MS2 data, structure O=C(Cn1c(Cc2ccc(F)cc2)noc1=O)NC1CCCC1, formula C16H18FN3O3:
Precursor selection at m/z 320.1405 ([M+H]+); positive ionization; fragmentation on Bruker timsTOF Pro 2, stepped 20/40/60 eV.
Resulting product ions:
83.0297:43 108.0374:47[C7H5F+] 109.0455:649[C7H6F+] 124.0565:107 135.0487:880 163.0677:999[C9H8FN2+] 191.0625:303[C10H8FN2O+] 207.0573:184[C10H8FN2O2+] 208.0889:62[C10H11FN3O+] 235.0521:163[C11H8FN2O3+] 252.0784:341[C11H11FN3O3+] 320.1410:171[C16H19FN3O3+]
CCS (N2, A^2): 166.8
